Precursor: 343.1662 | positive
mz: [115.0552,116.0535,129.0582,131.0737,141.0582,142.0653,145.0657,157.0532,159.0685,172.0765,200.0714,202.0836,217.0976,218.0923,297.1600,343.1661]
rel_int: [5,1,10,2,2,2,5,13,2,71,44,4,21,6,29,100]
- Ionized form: [M+H]+
- Composition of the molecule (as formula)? C19H22N2O4
- Observed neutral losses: CH2O2 (formic acid (or H2O + CO)) to 297.1600
- Name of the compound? 1-(6-methoxy-2-methylquinoline-3-amido)cyclohexane-1-carboxylic acid
- Connectivity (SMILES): COc1ccc2nc(C)c(C(=O)NC3(C(=O)O)CCCCC3)cc2c1
- Instrument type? Bruker timsTOF Pro 2
- Energy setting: 20/40/60 eV combined
- CCS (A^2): 185.8
